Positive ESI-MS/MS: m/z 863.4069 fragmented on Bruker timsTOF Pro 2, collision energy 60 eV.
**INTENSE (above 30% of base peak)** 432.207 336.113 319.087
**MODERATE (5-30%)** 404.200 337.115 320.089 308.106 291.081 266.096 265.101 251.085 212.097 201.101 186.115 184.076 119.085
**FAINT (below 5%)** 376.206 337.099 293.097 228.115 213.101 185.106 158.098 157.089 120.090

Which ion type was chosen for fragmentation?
[2M+H]+
Neutral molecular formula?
C21H29N5O3S
Proposed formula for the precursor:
C42H59N10O6S2+
Which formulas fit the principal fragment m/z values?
119.085 C9H11+
Please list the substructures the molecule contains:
amide; sulfonamide; benzene ring
Structure, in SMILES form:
Cc1c(C(=O)NC2CCCCCC2)nnn1-c1cccc2c1CCN(S(C)(=O)=O)C2
